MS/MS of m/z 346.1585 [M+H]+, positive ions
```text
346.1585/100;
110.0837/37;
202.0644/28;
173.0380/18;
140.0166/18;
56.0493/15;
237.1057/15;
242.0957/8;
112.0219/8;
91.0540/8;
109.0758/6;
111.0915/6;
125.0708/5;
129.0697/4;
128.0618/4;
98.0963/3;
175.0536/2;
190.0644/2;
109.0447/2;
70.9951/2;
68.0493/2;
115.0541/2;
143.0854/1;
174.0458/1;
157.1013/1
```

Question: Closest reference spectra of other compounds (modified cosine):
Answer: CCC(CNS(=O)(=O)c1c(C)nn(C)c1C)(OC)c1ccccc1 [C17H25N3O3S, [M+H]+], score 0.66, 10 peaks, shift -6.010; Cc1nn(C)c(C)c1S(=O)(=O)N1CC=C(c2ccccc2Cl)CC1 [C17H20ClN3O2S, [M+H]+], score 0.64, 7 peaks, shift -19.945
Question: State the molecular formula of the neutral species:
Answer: C18H23N3O2S
Question: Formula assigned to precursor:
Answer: C18H24N3O2S+
Question: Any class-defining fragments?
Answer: 91.0540 = benzyl/tropylium
Question: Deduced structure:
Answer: c1(C)nn(C)c(C)c1S(=O)(=O)N1CC2(CC(c3ccccc3)C2)C1
Question: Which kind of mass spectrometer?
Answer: Orbitrap ID-X
Question: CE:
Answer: stepped or merged NCE 15/20/45/60
